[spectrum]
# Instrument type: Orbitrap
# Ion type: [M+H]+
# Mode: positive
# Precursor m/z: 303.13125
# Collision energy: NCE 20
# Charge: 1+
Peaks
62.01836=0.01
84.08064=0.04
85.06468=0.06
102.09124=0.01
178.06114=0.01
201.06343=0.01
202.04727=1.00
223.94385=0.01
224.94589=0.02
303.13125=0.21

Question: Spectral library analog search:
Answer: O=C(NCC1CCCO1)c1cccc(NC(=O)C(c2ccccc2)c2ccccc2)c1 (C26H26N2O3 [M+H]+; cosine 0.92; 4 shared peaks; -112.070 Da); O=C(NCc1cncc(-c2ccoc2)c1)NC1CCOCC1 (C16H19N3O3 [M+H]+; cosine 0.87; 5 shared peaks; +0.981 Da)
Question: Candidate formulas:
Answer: C8H19FN4O7 (+0.6 ppm), C14H17F3N2O2 (-0.8 ppm), C9H15FN8O3 (-3.8 ppm); 20 CHNOPSFCl formulas within 5 ppm
Question: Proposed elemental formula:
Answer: C14H17F3N2O2
Question: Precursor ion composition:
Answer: C14H18F3N2O2+
Question: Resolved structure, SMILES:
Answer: CNc1ccc(C(F)(F)F)cc1C(=O)NC1(C)CCOC1
